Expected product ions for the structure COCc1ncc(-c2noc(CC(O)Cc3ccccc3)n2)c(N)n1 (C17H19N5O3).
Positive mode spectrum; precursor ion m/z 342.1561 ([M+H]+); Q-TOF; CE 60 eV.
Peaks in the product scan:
tall (above 30% of base peak): m/z 91.054 103.054 106.041 115.054 117.070 121.051 133.052 148.062
medium (5-30%): m/z 77.039 94.040 107.048 119.048 127.055 149.070 165.078 175.050
Collision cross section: 186.7
